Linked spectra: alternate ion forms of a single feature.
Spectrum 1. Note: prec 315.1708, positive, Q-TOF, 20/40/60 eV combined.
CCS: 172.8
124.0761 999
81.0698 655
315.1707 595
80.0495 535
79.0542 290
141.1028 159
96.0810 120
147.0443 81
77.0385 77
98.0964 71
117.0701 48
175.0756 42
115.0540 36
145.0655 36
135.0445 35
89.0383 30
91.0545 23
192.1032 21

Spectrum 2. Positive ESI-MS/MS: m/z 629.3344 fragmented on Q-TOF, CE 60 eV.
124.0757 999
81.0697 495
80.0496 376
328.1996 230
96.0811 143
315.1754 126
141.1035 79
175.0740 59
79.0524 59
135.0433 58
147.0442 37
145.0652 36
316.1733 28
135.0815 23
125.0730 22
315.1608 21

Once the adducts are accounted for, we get 314.1635 from 315.1708 as [M+H]+; 314.1636 from 629.3344 as [2M+H]+.
formula: C18H22N2O3
fragments: from the [2M+H]+ precursor, 141.1035 C7H13N2O+, 124.0757 C7H10NO+, 96.0811 C6H10N+, 81.0697 C6H9+, 80.0496 C5H6N+
smiles: O=C(NCC1(c2ccc3c(c2)OCO3)CC1)N1CC2CCC1C2
name: N-{[1-(1,3-dioxaindan-5-yl)cyclopropyl]methyl}-2-azabicyclo[2.2.1]heptane-2-carboxamide
